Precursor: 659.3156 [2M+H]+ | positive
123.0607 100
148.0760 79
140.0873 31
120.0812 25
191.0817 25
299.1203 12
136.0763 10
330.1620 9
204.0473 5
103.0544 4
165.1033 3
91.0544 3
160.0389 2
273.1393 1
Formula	C18H20FN3O2
Smiles	CNC(=O)c1ccc(CNC(=O)NCCc2ccc(F)cc2)cc1
Name	4-[({[2-(4-fluorophenyl)ethyl]carbamoyl}amino)methyl]-N-methylbenzamide
Instrument	Bruker timsTOF Pro 2
Collision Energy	60 eV
Ccs	241.0
